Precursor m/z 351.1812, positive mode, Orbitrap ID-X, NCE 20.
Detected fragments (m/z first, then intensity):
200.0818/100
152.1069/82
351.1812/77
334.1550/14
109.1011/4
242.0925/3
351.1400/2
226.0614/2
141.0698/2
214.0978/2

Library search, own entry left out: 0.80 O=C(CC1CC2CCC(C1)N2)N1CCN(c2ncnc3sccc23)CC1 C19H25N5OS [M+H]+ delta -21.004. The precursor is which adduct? [M+H]+. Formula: C20H22N4O2. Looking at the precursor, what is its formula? C20H23N4O2+. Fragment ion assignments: 334.1550 C20H20N3O2+, 200.0818 C11H10N3O+, 152.1069 C9H14NO+, 109.1011 C8H13+. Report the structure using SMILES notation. O=C(CC1CC2CCC(C1)N2)Nc1ccc2nc(-c3ccco3)[nH]c2c1.
